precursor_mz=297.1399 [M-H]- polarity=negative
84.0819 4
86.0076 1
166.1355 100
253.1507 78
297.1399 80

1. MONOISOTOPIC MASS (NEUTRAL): 298.1463
2. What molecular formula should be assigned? C13H22N4O2S
3. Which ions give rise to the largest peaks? 253.1507 C12H21N4S-, 84.0819 C5H10N-
4. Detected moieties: carboxylic acid, tertiary amine
5. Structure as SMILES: CCc1nsc(N2CCCN(C(CC)C(=O)O)CC2)n1
6. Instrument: Bruker timsTOF Pro 2
7. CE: stepped 20/40/60 eV
8. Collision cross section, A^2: 173.6
